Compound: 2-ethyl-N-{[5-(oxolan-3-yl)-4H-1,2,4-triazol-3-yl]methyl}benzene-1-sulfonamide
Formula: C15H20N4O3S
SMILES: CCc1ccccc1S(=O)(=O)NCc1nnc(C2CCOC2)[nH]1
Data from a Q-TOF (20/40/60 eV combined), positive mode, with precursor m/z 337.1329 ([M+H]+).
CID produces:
major, 30-100%	105.070 / 122.072 / 337.134
moderate, 5-30%	77.039 / 79.054 / 103.055 / 152.082
minor, 0-5%	68.050 / 108.056 / 134.072 / 167.093 / 319.123
